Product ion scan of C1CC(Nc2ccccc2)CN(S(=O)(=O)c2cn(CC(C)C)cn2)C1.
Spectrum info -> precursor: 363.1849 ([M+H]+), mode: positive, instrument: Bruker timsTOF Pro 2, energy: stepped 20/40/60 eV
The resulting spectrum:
* 68.050: 2 C4H6N+
* 82.066: 6 C5H8N+
* 83.073: 7 C5H9N+
* 84.081: 3 C5H10N+
* 99.002: 2 C3H3N2S+
* 128.053: 2
* 130.991: 6 C3H3N2O2S+
* 155.064: 6 C7H11N2S+
* 160.018: 4 C4H6N3O2S+
* 173.075: 8
* 187.054: 36 C7H11N2O2S+
* 205.065: 3
* 214.065: 7
* 216.080: 14 C8H14N3O2S+
* 270.128: 100 C12H20N3O2S+
* 363.185: 35 C18H27N4O2S+
